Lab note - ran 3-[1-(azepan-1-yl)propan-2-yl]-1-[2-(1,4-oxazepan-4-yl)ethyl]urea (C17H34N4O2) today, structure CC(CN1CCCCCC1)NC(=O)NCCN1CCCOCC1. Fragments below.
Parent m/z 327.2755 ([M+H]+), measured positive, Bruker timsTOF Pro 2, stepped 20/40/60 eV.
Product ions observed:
86.0972 / 3 "C5H12N+"; 100.0764 / 2 "C5H10NO+"; 113.0719 / 13 "C5H9N2O+"; 127.0873 / 4 "C6H11N2O+"; 128.1078 / 10 "C7H14NO+"; 140.1442 / 18 "C9H18N+"
143.0824 / 5 "C6H11N2O2+"; 145.1344 / 7 "C7H17N2O+"; 157.1708 / 4 "C9H21N2+"; 171.1137 / 19 "C8H15N2O2+"; 183.1500 / 100 "C10H19N2O+"; 327.2760 / 37 "C17H35N4O2+"
